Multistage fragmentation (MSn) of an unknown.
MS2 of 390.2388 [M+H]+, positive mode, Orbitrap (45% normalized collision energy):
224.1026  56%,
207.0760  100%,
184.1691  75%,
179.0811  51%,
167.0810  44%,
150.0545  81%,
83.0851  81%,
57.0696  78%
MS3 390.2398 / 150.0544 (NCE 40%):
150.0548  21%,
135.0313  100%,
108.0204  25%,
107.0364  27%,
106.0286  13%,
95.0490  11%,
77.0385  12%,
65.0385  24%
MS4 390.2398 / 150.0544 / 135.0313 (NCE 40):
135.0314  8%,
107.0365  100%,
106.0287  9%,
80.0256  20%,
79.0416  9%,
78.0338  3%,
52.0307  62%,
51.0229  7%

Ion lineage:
C21H32N3O4+, minus C13H24N2O2 gives C8H8NO2+, minus CH3 gives C7H5NO2+
formula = C21H31N3O4
smiles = O(CC(N)=O)c1ccc(C=NNC(=O)C2CCC(C(C)(C)C)CC2)cc1OC
